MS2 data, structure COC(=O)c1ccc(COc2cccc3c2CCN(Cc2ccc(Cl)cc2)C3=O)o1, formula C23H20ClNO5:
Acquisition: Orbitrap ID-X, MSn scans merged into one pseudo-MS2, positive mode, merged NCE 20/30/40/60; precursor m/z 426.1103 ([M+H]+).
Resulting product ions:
medium	63.0228 68.0255 72.9838 89.0384 90.0463 98.9995 426.1102
strong	51.0229 79.0177 111.0439 125.0151 139.0391
